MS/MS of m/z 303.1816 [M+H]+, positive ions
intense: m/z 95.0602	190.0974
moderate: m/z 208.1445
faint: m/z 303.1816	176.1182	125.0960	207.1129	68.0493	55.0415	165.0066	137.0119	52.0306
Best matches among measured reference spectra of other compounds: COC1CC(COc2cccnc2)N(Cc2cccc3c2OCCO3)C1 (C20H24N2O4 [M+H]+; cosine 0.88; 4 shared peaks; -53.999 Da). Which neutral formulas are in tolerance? C16H22N4O2 (+0.2 ppm), C8H24ClFN8O (-0.8 ppm), C9H22N10S (-2.1 ppm), C11H25F3N4S (-2.9 ppm); 10 CHNOPSFCl formulas within 5 ppm. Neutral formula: C16H22N4O2. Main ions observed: 208.1445 C11H18N3O+; 190.0974 C10H12N3O+; 176.1182 C10H14N3+; 95.0602 C5H7N2+. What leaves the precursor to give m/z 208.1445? C5H5NO. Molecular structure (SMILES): COC1CC(COc2cccnc2)N(Cc2ccnn2C)C1. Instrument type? Orbitrap ID-X. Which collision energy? merged NCE 20/30/60.
